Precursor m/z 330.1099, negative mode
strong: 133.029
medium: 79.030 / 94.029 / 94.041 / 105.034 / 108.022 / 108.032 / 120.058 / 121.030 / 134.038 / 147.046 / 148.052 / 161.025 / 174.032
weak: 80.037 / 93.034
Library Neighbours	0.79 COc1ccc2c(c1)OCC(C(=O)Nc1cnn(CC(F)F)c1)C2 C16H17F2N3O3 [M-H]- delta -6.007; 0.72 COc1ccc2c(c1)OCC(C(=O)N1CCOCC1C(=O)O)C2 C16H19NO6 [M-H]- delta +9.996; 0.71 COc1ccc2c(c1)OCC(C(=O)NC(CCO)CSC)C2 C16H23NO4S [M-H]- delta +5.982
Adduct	[M-H]-
Candidate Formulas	C15H23FNO2PS (+0.2 ppm), C16H17N3O5 (+1.1 ppm), C11H20F3N3O3S (-1.7 ppm), C9H22FN5O3S2 (+7.1 ppm), C13H21N3O5S (-9.1 ppm); 59 CHNOPSFCl formulas within 10 ppm
Formula	C16H17N3O5
Precursor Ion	C16H16N3O5-
Fragments	148.052 C7H6N3O-; 147.046 C9H7O2-; 133.029 C8H5O2-
Smiles	COc1ccc2c(c1)OCC(C(=O)Nc1cnn(CC(=O)O)c1)C2
Instrument	Bruker timsTOF Pro 2
Collision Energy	60 eV
Ccs	182.0
